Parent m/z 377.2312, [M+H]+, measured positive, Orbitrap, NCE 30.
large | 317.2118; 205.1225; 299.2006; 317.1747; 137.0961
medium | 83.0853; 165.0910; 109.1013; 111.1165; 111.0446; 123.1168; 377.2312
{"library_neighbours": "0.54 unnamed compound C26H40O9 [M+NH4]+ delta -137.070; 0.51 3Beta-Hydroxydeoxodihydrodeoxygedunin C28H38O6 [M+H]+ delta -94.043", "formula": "C22H32O5", "fragments": "317.2118 C20H29O3+; 317.1747 C19H25O4+; 299.2006 C20H27O2+; 205.1225 C13H17O2+; 165.0910 C10H13O2+; 137.0961 C9H13O+; 109.1013 C8H13+; 83.0853 C6H11+", "np_class": "Terpenoids; Diterpenoids; Labdane diterpenoids", "groups": "carboxylic acid, ester, ketone", "smiles": "CC(=O)OCC(=CC(=O)O)CCC1C(C)=CC(=O)C2C(C)(C)CCCC12C", "name": "16-Acetoxy-6-oxo-7,13-labdadien-15-oic acid"}
